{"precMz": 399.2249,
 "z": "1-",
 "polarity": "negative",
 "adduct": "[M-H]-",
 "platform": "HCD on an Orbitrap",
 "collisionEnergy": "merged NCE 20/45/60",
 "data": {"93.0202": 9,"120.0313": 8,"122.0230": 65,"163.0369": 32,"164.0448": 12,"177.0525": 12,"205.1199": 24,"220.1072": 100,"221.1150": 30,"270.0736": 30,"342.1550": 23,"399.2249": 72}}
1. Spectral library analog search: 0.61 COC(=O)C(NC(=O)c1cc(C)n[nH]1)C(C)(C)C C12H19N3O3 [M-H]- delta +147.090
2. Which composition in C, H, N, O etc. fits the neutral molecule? C19H28N8O2
3. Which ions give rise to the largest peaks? 270.0736 C11H8N7O2-; 220.1072 C9H12N6O-; 163.0369 C5H3N6O-
4. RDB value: 10
5. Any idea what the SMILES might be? CCCCNc1nc(N)c2[nH]c(=O)n(Cc3ccc(OCCN(C)C)nc3)c2n1
